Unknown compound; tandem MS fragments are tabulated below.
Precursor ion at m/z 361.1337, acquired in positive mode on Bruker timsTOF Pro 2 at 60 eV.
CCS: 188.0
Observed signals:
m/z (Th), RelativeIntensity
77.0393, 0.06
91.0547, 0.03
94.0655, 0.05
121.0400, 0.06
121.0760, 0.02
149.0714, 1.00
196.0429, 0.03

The [M+H]+ assignment implies a neutral mass of 361.1337 - 1.0073 = 360.1264 Da.
Got 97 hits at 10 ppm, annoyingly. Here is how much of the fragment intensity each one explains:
C10H20N10OS2 +0.4 ppm, 100%
C17H18ClFN6 -0.4 ppm, 100%
C15H14F2N8O +1.6 ppm, 100%
C17H20N4O3S +2.3 ppm, 100%
Candidates C17H20N4O3S and C10H20N10OS2 share identical fragment coverage; final call C17H20N4O3S (+2.3 ppm, RDBE 10).
Candidate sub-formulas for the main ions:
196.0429 C9H10NO2S+, loss of C8H11N3O
149.0714 C8H9N2O+, loss of C9H12N2O2S
121.0400 C6H5N2O+, loss of C11H16N2O2S
94.0655 C6H8N+, loss of C11H13N3O3S
Assign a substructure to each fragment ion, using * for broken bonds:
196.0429 *CCC(CC*)c1ncc(C(=O)O)s1
149.0714 *C(=O)c1n[nH]c2c1CCCC2
This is 2-[1-(4,5,6,7-tetrahydro-1H-indazole-3-carbonyl)piperidin-4-yl]-1,3-thiazole-5-carboxylic acid (C17H20N4O3S): O=C(O)c1cnc(C2CCN(C(=O)c3n[nH]c4c3CCCC4)CC2)s1
